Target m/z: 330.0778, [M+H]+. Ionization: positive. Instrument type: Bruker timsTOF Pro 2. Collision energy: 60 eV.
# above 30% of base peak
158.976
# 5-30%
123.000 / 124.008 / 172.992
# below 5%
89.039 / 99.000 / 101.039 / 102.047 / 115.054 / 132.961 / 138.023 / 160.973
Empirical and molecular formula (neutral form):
C14H17Cl2N3O2
Any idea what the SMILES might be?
COCCC(NCc1noc(C)n1)c1ccc(Cl)c(Cl)c1
Annotated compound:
[1-(3,4-dichlorophenyl)-3-methoxypropyl][(5-methyl-1,2,4-oxadiazol-3-yl)methyl]amine
